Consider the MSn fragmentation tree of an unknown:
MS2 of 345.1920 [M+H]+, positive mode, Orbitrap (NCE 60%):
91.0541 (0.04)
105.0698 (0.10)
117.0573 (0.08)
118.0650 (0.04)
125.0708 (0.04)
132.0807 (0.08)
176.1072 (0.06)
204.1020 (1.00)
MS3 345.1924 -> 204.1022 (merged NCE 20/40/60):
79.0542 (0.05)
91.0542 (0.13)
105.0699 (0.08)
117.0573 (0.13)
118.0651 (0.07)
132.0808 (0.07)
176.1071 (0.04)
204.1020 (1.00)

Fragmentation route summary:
C18H25N4O3+ -(C6H11N3O)-> C12H14NO2+
formula: C18H24N4O3
smiles: Cc1cc(C(=O)NCC(O)c2ccnn2C)ccc1N1CCOCC1
